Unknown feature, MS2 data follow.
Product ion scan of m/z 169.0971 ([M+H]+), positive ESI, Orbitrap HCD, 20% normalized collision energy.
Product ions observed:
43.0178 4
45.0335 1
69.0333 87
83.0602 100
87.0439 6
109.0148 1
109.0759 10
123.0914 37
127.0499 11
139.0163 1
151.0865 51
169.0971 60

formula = C8H12N2O2
smiles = Cc1ccn(CC(C)C(=O)O)n1
name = 2-Methyl-3-(3-methyl-pyrazol-1-yl)-propionic acid
